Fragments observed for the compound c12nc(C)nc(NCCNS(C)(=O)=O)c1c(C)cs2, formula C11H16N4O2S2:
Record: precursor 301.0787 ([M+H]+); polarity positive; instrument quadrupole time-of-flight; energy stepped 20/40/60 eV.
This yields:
> 152.041; 11
> 163.033; 15 <C8H7N2S+>
> 164.041; 19 <C8H8N2S+>
> 180.060; 15 <C8H10N3S+>
> 192.060; 28 <C9H10N3S+>
> 193.067; 22
> 206.075; 12 <C10H12N3S+>
> 301.079; 100 <C11H17N4O2S2+>
Collision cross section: 161.3
